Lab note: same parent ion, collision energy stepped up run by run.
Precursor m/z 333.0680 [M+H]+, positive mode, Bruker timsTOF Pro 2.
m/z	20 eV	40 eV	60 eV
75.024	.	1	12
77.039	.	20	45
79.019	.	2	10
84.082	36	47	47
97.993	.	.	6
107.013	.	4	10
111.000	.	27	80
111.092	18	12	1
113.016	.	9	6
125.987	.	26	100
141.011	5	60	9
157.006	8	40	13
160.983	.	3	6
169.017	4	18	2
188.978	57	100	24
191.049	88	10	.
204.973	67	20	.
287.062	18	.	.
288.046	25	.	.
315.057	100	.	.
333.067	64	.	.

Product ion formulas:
315.057 C13H16ClN2O3S+; 288.046 C12H15ClNO3S+; 287.062 C12H16ClN2O2S+; 204.973 C7H6ClO3S+; 191.049 C6H11N2O3S+; 188.978 C7H6ClO2S+; 141.011 C7H6ClO+; 111.092 C6H11N2+
Molecular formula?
C13H17ClN2O4S
Putative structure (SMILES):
COc1ccc(S(=O)(=O)NC2CCCCNC2=O)cc1Cl
